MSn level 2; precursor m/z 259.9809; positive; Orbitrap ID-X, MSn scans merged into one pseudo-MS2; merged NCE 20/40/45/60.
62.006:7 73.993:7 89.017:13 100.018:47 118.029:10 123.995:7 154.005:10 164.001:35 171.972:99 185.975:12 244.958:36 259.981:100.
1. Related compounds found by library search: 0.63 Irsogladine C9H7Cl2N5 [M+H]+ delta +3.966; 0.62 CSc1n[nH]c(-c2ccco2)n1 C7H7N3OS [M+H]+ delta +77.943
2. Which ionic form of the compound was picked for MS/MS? [M+H]+
3. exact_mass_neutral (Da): 258.9738
4. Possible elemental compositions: C9H7Cl2N3S (-0.6 ppm), C6H3FN5O2PS (+2.8 ppm), C9F3NO5 (+3.0 ppm), C6H5Cl2F2N3O2 (+3.6 ppm), C7H5F4NOS2 (-4.8 ppm); 14 CHNOPSFCl formulas within 5 ppm
5. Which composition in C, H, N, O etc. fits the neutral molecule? C9H7Cl2N3S
6. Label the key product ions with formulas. 244.958 C8H5Cl2N3S+
7. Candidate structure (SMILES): CSc1n[nH]c(-c2ccc(Cl)cc2Cl)n1
